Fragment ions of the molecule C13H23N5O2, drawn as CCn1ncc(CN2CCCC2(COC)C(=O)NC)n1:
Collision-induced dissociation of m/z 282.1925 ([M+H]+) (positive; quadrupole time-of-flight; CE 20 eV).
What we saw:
| mass | Abund | annotation |
| ----- | ----- | ----- |
| 110.0720 | 79 | C5H8N3+ |
| 191.1301 | 23 | C10H15N4+ |
| 193.1457 | 38 | C10H17N4+ |
| 219.1248 | 24 | C11H15N4O+ |
| 223.1561 | 1000 | C11H19N4O+ |
| 250.1670 | 117 | C12H20N5O+ |
| 282.1926 | 143 | C13H24N5O2+ |
CCS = 166.1
